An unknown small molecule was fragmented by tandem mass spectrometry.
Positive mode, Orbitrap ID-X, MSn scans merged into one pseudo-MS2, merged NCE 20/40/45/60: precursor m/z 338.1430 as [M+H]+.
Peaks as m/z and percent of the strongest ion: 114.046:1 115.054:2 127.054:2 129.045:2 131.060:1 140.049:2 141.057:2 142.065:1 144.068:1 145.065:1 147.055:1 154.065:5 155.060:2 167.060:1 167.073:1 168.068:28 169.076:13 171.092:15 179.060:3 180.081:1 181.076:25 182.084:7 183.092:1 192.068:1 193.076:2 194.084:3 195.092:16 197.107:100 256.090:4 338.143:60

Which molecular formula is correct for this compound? C18H19N5S. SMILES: c1cnc2nc(C3CCN(c4nnc(C5CC5)s4)CC3)ccc2c1.
